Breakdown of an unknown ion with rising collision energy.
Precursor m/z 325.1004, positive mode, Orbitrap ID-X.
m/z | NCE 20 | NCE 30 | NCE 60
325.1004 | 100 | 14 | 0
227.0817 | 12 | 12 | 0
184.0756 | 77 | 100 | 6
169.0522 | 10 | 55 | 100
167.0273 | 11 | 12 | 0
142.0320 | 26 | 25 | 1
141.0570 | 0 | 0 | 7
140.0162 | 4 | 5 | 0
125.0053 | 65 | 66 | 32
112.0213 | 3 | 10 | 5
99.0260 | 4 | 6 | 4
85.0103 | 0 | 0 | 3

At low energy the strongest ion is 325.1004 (C18H17N2O2S+), but at high energy 169.0522 (C11H7NO+) outgrows it.
Q: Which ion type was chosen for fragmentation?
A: [M+H]+
Q: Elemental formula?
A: C18H16N2O2S
Q: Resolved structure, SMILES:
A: COc1ccc(C=NNC(=O)c2sccc2C)c2ccccc12
Q: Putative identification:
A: N'-[(4-methoxy-1-naphthyl)methylene]-3-methyl-2-thiophenecarbohydrazide
